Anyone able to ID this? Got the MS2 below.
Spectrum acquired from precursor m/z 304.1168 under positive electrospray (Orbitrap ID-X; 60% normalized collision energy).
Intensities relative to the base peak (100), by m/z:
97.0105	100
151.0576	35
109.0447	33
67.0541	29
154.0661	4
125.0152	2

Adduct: [M+H]+
Neutral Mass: 303.1093
Fragments: 151.0576 C9H11S+, 109.0447 C7H6F+, 97.0105 C5H5S+
Formula: C17H18FNOS
Groups: amide, benzene ring, thiophene, aryl fluoride
Smiles: O=C(Cc1ccc(F)cc1)NC1(c2cccs2)CCCC1
